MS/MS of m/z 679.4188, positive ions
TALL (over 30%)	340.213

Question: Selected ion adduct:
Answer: [2M+H]+
Question: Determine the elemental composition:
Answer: C19H25N5O
Question: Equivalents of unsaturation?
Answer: 10
Question: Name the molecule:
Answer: 3-{[1-(2-methylphenyl)cyclopropyl]methyl}-1-(1-{5H,6H,7H-pyrrolo[2,1-c][1,2,4]triazol-3-yl}ethyl)urea
Question: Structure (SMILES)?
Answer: Cc1ccccc1C1(CNC(=O)NC(C)c2nnc3n2CCC3)CC1
Question: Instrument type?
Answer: Bruker timsTOF Pro 2
Question: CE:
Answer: 20 eV
Question: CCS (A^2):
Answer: 255.3
